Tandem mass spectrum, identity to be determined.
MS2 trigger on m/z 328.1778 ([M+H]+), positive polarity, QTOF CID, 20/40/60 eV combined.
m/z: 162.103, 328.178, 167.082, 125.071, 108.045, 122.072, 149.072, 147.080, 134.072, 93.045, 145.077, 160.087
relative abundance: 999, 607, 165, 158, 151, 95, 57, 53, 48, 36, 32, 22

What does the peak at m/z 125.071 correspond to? C6H9N2O+. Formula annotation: C17H21N5O2. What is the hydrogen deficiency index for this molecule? 10. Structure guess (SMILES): C1CN(c2cc(C)ncn2)CC1Oc1ccnc(CNC(C)=O)c1.
